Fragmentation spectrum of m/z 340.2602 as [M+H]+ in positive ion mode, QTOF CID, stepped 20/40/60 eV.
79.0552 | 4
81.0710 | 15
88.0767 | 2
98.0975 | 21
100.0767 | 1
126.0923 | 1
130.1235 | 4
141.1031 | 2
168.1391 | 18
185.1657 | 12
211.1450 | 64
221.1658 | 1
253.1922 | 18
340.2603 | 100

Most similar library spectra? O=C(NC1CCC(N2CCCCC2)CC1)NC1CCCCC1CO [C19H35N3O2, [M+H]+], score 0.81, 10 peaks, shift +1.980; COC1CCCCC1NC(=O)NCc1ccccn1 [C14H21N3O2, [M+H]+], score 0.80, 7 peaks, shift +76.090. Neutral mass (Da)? 339.2522. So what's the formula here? C18H33N3O3. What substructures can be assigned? methoxy, tertiary amine, urea, morpholine. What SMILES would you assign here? COC1CCC(NC(=O)NC2CCCCC2N2CCOCC2)CC1.
